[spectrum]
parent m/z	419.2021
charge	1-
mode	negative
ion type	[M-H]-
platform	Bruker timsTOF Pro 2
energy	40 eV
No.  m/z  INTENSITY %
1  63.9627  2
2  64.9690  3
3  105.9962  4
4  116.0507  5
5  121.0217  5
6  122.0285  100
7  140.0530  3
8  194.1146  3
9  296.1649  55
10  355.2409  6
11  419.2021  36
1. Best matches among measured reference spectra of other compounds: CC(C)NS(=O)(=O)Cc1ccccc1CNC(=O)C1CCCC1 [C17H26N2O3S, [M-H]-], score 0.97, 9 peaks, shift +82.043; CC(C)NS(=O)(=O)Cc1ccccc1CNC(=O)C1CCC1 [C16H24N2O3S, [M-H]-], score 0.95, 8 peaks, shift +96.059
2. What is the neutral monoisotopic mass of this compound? 420.2083
3. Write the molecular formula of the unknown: C22H32N2O4S
4. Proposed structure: CC(C)NS(=O)(=O)Cc1ccccc1CNC(=O)C12CC3CC(CC(O)(C3)C1)C2
5. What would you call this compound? 3-hydroxy-N-[(2-{[(propan-2-yl)sulfamoyl]methyl}phenyl)methyl]adamantane-1-carboxamide
